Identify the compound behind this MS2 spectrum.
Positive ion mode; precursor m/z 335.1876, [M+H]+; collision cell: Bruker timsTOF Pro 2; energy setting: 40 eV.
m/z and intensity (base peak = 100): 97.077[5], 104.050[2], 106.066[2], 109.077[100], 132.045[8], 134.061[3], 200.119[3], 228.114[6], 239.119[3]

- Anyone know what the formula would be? C20H22N4O
- Inferred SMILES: Cc1nn(C)cc1CNc1cccc(C(=O)N(C)c2ccccc2)c1
